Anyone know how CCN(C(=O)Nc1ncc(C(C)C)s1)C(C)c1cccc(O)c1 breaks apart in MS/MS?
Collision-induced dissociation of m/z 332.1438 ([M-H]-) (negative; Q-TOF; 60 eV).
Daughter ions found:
strong (>30%): 119.0500 [C8H7O-]
medium (5-30%): 97.9945 [C3H2N2S-] 118.0294 164.1083 [C10H14NO-]
weak (<5%): 93.0350 [C6H5O-] 121.0645 [C8H9O-] 125.0174 [C5H5N2S-] 148.0773 [C9H10NO-]
CCS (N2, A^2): 186.9
